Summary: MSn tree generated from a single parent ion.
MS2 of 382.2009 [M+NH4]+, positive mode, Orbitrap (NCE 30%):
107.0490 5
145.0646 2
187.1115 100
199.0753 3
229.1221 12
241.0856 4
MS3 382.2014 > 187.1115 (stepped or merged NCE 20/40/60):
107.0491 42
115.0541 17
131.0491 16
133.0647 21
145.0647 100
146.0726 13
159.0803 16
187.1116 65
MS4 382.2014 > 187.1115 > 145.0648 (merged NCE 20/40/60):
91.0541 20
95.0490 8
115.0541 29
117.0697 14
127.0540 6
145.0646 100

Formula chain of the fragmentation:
C23H28NO4+ -(C10H13NO3)-> C13H15O+ -(C3H6)-> C10H9O+
formula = C23H24O4
class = Diphenylmethanes
name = cyclofenil
smiles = CC(=O)Oc1ccc(C(=C2CCCCC2)c2ccc(OC(C)=O)cc2)cc1
